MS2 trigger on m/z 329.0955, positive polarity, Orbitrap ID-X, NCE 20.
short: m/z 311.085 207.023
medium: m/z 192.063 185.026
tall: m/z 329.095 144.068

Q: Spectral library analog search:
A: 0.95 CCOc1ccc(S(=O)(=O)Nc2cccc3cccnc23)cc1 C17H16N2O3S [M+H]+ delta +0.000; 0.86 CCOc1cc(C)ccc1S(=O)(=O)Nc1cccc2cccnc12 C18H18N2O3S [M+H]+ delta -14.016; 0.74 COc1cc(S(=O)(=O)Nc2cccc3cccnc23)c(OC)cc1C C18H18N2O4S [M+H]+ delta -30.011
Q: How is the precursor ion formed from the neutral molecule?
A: [M+H]+
Q: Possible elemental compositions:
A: C17H16N2O3S (+0.2 ppm), C14H20ClF3OS (+2.1 ppm), C11H22Cl2N4OS (-2.8 ppm), C14H17FN2O4S (-3.3 ppm), C10H10F6N6 (+3.4 ppm); 40 CHNOPSFCl formulas within 5 ppm
Q: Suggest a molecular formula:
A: C17H16N2O3S
Q: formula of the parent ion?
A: C17H17N2O3S+
Q: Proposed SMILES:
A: COc1ccc(-c2noc(CSc3ccccc3)n2)cc1OC
